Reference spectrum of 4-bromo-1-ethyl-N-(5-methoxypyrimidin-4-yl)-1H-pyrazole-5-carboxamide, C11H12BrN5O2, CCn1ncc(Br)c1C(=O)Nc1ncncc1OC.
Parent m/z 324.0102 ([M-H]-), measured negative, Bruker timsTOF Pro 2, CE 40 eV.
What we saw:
[78.9189,51] [Br-]
[116.9216,6]
[117.9291,3]
[136.0170,3] [C5H2N3O2-]
[144.9408,100] [C3H2BrN2-]
[145.9613,32]
[172.9719,8] [C5H6BrN2-]
Ion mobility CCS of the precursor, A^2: 160.3
